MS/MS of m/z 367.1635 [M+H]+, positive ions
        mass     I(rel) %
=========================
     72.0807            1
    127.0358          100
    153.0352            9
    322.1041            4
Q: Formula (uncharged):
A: C19H21F3N2O2
Q: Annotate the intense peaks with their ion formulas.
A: 322.1041 C17H15F3NO2+; 153.0352 C8H6FO2+; 127.0358 C7H5F2+
Q: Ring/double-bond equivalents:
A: 9
Q: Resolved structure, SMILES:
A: COc1ccc(F)cc1C(=O)N(CCN(C)C)Cc1ccc(F)cc1F
Q: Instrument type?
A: Bruker timsTOF Pro 2
Q: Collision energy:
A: 40 eV
Q: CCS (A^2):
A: 181.0
